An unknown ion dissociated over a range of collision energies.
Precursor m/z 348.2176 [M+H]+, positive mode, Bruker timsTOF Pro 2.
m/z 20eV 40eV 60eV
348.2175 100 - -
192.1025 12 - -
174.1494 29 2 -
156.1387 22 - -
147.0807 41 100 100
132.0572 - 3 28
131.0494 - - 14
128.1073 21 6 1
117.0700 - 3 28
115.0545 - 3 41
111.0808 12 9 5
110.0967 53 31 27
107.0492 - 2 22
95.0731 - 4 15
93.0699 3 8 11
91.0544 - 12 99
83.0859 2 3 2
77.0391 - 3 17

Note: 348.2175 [C20H30NO4+] is the top peak at low CE, replaced by 147.0807 [C10H11O+] once the energy is high.
Q: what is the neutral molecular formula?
C20H29NO4
Assigned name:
N-[3-ethoxy-1-(hydroxymethyl)-2,2-dimethylcyclobutyl]-6-methoxy-2,3-dihydro-1H-indene-1-carboxamide
Best-matching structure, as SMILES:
CCOC1CC(CO)(NC(=O)C2CCc3ccc(OC)cc32)C1(C)C
